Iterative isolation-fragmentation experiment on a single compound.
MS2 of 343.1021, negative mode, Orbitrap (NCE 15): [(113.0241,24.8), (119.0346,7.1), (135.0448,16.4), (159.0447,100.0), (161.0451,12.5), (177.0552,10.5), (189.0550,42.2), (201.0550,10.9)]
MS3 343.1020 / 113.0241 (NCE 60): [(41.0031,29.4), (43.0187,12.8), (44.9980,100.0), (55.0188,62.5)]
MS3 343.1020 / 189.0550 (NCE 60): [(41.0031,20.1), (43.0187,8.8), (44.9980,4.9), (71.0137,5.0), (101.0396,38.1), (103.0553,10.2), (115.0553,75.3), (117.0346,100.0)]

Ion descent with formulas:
C15H19O9-, minus C10H14O6 gives C5H5O3-
C15H19O9-, minus C4H10O6 gives C11H9O3-
Adduct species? [M+HCOO]-
Which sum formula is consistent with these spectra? C14H18O7
Please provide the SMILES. O=C(Cc1ccccc1)OC1C(O)OC(CO)C(O)C1O
